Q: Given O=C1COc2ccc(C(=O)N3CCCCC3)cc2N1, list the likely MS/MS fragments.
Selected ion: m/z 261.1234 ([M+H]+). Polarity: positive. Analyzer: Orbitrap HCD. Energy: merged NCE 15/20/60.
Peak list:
{41.038, 0.05}
{65.038, 0.03}
{69.069, 0.12}
{92.049, 0.06}
{105.033, 0.03}
{106.028, 0.04}
{112.075, 0.05}
{124.039, 0.06}
{148.039, 0.09}
{166.049, 0.09}
{176.034, 0.28}
{261.123, 1.00}
